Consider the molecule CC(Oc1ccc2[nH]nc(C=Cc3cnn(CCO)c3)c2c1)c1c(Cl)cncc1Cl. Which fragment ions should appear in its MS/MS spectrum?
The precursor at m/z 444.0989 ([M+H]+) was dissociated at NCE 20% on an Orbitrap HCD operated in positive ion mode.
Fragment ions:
174.995 6
269.104 5 C14H13N4O2+
270.111 100
271.119 13 C14H15N4O2+
444.099 71 C21H20Cl2N5O2+
